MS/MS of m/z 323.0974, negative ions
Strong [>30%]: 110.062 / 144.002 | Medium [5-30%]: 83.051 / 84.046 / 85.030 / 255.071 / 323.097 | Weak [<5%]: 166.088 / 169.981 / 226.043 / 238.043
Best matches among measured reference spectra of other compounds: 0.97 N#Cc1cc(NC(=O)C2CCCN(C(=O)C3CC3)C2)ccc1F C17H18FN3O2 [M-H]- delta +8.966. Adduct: [M-H]-. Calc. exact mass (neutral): 324.1041. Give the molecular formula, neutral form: C16H18ClFN2O2. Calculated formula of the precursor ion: C16H17ClFN2O2-. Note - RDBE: 8. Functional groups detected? amide, benzene ring, piperidine, aryl fluoride, aryl chloride. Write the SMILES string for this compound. O=C(Nc1ccc(Cl)c(F)c1)C1CCCN(C(=O)C2CC2)C1. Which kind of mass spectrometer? Bruker timsTOF Pro 2. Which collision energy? 40 eV. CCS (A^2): 178.5.
